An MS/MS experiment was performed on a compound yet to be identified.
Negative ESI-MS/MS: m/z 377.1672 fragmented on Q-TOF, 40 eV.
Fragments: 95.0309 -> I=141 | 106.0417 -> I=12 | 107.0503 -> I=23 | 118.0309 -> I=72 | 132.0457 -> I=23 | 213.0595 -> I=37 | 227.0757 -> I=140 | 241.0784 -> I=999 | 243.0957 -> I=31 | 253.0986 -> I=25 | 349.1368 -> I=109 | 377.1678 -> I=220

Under [M-H]-, neutral M equals 377.1672 + 1.0073 = 378.1745 Da.
81 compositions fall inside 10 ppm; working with C23H23FN2O2 (+0.3 ppm; RDBE 13).
Product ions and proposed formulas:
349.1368 C21H18FN2O2-, loss of ethylene (C2H4)
243.0957 C14H12FN2O-, loss of C9H10O
241.0784 C14H10FN2O-, loss of C9H12O
227.0757 C14H10FNO-, loss of C9H12NO
213.0595 C13H8FNO-, loss of C10H14NO
95.0309 C6H4F-, loss of C17H18N2O2
Which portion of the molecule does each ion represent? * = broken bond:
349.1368 *Oc1cccc(CNCc2cccc(NC(=O)c3ccc(F)cc3)c2)c1
243.0957 *NCc1cccc(NC(=O)c2ccc(F)cc2)c1
241.0784 *NCc1cccc(NC(=O)c2ccc(F)cc2)c1
227.0757 *Cc1cccc(NC(=O)c2ccc(F)cc2)c1
Taken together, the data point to c1c(CNCc2cccc(NC(=O)c3ccc(F)cc3)c2)cccc1OCC (C23H23FN2O2).
